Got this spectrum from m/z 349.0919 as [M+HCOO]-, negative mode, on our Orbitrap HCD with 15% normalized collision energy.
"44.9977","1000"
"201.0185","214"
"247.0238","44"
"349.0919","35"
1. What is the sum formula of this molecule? C16H16O6
2. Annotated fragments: 201.0185 C11H5O4-
3. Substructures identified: alcohol, benzene ring, furan
4. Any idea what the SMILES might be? CC(C)(O)C(O)COc1c2ccoc2cc2oc(=O)ccc12
5. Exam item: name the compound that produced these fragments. Oxypeucedanin
6. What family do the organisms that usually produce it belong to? Apiaceae
